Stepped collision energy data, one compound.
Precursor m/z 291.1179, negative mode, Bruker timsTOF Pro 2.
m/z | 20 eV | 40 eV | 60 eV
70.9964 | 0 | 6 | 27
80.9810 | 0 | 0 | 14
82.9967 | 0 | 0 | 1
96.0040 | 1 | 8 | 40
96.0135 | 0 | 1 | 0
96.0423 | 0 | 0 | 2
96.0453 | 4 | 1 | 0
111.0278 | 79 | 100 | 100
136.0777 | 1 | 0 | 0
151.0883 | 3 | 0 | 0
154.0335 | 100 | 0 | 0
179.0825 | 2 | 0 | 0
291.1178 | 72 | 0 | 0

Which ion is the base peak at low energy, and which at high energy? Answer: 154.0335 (C7H8NOS-) and 111.0278 (C6H7S-), respectively.
ADDUCT	[M-H]-
FRAGMENTS	154.0335 C7H8NOS-; 111.0278 C6H7S-; 96.0040 C5H4S-
FORMULA	C15H20N2O2S
SMILES	CCC(NC(=O)c1cc(C)c(C)s1)c1c(C)noc1C
